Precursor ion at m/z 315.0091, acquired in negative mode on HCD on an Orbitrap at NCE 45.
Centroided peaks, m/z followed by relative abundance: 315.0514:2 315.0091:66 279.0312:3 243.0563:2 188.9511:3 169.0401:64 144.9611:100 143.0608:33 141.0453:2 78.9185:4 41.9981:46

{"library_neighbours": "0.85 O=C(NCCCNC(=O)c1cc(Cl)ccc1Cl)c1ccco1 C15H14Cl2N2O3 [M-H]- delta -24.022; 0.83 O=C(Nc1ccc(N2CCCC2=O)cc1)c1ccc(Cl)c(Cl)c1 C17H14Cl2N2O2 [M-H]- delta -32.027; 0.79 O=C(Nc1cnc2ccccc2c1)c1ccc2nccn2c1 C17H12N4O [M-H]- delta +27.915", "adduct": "[M-H]-", "neutral_mass": "316.0170", "candidate_formulas": "C9H11F3N2O3S2 (+0.2 ppm), C13H6FN4O3P (+0.7 ppm), C9H3F3N6O4 (-1.3 ppm), C16H10Cl2N2O (-2.0 ppm); 47 CHNOPSFCl formulas within 5 ppm", "formula": "C16H10Cl2N2O", "fragments": "169.0401 C10H5N2O-; 144.9611 C6H3Cl2-; 41.9981 CNO-", "diagnostic_ions": "41.9981 = cyanate", "rdbe": "12", "smiles": "O=C(Nc1cnc2ccccc2c1)c1ccc(Cl)c(Cl)c1"}
